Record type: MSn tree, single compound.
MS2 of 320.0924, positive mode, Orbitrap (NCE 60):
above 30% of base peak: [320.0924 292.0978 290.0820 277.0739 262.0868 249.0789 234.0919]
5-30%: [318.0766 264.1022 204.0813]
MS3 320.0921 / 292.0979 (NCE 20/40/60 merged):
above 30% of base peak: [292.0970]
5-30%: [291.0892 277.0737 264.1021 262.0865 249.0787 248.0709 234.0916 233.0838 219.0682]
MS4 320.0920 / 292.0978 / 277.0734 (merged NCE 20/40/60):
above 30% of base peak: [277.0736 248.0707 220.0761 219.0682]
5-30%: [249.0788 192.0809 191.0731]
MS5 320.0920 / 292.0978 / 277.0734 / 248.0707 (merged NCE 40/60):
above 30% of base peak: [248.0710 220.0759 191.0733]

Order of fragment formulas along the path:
C19H14NO4+, minus CO gives C18H14NO3+, minus CH3 gives C17H11NO3+, minus CHO gives C16H10NO2+
Question: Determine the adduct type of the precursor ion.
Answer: [M]+
Question: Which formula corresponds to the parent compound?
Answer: C19H14NO4+
Question: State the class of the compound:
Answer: Alkaloids and derivatives / Protoberberine alkaloids and derivatives
Question: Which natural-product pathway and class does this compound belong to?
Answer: Alkaloids / Tyrosine alkaloids
Question: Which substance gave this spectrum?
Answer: Coptisine
Question: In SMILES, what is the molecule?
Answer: c12cc3ccc4c(c3c[n+]1CCc1cc3c(cc1-2)OCO3)OCO4
